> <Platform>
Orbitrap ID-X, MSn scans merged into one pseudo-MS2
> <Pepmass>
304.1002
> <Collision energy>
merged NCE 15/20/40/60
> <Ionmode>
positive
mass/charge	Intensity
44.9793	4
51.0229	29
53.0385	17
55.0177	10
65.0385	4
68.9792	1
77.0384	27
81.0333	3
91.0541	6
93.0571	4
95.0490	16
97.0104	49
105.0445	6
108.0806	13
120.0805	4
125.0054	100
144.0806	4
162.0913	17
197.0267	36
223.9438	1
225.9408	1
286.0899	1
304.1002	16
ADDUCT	[M+H]+
NEUTRAL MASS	303.0929
PRECURSOR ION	C16H18NO3S+
FRAGMENTS	197.0267 C9H9O3S+, 162.0913 C10H12NO+, 125.0054 C6H5OS+, 108.0806 C7H10N+, 97.0104 C5H5S+, 91.0541 C7H7+, 77.0384 C6H5+, 55.0177 C3H3O+
DIAGNOSTIC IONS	77.0384 = phenyl
FORMULA	C16H17NO3S
RDBE	9
GROUPS	amide, sulfone, benzene ring
NAME	3-(benzenesulfonyl)-N-(2-methylphenyl)propanamide
SMILES	O=C(CCS(=O)(=O)c1ccccc1)Nc1ccccc1C
